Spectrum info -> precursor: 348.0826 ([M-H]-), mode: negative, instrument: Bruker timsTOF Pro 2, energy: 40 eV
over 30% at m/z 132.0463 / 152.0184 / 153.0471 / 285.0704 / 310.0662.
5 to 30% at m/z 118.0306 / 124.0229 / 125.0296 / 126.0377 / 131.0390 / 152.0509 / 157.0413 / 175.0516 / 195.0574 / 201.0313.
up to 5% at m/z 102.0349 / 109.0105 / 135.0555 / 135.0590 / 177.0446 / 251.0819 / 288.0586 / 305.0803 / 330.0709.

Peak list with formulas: 285.0704 C15H13N2O2S-; 157.0413 C9H5N2O-; 153.0471 C7H6FN2O-. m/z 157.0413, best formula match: C9H5N2O-. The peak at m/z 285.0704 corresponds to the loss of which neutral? CH2FNO. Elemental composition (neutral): C16H16FN3O3S. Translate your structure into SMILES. N(C(=O)c1ccc(F)c(NC(C)=O)c1)c1sc(C)c(C)c1C(N)=O.
